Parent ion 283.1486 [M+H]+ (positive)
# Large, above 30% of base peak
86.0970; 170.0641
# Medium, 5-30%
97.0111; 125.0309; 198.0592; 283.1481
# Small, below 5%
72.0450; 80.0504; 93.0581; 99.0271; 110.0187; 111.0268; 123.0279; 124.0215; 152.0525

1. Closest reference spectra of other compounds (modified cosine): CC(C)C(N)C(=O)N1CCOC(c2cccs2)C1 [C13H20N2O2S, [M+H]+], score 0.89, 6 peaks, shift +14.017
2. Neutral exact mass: 282.1402
3. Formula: C14H22N2O2S
4. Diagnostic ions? 86.0970 = leucine/isoleucine immonium
5. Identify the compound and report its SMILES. CC(C)CC(N)C(=O)N1CCOC(c2cccs2)C1
6. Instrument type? Bruker timsTOF Pro 2
7. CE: 20/40/60 eV combined
